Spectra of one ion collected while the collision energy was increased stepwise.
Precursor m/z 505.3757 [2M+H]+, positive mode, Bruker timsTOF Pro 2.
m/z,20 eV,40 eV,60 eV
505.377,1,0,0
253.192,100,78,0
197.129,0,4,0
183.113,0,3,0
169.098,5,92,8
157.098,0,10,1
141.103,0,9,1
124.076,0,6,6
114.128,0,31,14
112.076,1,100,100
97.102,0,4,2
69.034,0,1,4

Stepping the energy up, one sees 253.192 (C14H25N2O2+) lose its lead to 112.076 (C6H10NO+).
1. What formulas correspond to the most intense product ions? 253.192 C14H25N2O2+, 169.098 C8H13N2O2+, 157.098 C7H13N2O2+, 114.128 C7H16N+, 112.076 C6H10NO+
2. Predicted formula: C14H24N2O2
3. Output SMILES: CC1CC(=O)NC(C(=O)NC2C(C)(C)C2(C)C)C1
